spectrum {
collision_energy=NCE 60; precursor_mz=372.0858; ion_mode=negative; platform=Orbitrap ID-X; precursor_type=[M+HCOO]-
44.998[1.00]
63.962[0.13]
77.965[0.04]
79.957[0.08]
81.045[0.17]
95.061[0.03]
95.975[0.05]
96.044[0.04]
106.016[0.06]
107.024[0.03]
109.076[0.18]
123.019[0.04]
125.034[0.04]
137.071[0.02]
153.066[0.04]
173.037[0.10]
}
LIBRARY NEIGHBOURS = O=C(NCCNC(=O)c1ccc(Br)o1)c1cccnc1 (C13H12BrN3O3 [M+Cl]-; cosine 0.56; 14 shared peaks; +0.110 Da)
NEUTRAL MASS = 327.0889
CANDIDATE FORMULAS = C10H15F2N3O7 (-0.6 ppm), C8H18ClN7O3S (-1.3 ppm), C16H22ClNS2 (-1.9 ppm), C13H17N3O5S (-4.0 ppm), C16H19ClFNOS (+4.9 ppm); 35 CHNOPSFCl formulas within 5 ppm
FORMULA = C13H17N3O5S
NAME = (3,5-DIMETHYL-4-ISOXAZOLYL)METHYL 2-ETHYL-5-METHYL-2H-1,2,6-THIADIAZINE-4-CARBOXYLATE 1,1-DIOXIDE
SMILES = c1(C)onc(C)c1COC(=O)C1=CN(CC)S(=O)(=O)N=C1C
